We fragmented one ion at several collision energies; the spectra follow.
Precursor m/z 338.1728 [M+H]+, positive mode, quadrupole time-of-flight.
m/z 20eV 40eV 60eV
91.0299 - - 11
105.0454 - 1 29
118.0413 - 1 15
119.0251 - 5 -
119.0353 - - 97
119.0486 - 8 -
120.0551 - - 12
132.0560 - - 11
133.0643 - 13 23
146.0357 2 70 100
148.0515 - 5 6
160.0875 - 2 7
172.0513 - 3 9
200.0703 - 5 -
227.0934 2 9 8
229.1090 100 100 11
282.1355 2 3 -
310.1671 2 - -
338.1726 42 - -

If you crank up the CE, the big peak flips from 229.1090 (C12H13N4O+) to 146.0357 (C7H4N3O+).
1. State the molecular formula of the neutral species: C17H19N7O
2. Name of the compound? 4-cyclopropyl-1-{[(2S)-1-{[1,2,4]triazolo[4,3-a]pyridine-6-carbonyl}pyrrolidin-2-yl]methyl}-1H-1,2,3-triazole
3. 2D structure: O=C(c1ccc2nncn2c1)N1CCCC1Cn1cc(C2CC2)nn1
